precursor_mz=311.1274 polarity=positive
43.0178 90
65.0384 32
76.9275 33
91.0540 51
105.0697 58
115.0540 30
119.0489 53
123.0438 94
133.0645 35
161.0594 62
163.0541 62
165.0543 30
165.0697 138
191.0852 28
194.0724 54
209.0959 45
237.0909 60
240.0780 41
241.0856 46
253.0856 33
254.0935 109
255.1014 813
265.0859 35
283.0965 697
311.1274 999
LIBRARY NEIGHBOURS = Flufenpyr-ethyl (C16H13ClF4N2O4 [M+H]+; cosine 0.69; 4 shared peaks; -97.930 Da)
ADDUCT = [M+H]+
FORMULA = C19H18O4
PRECURSOR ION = C19H19O4+
FRAGMENTS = 283.0965 C17H15O4+, 255.1014 C16H15O3+, 254.0935 C16H14O3+, 241.0856 C15H13O3+, 237.0909 C16H13O2+, 209.0959 C15H13O+, 161.0594 C10H9O2+, 43.0178 C2H3O+
CLASS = Cycloheptafurans
SMILES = CCOc1cc(-c2ccc(O)cc2)cc(=O)c2c(C)oc(C)c12
INSTRUMENT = Orbitrap ID-X, MSn scans merged into one pseudo-MS2
COLLISION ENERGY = merged NCE 20/40/45/60
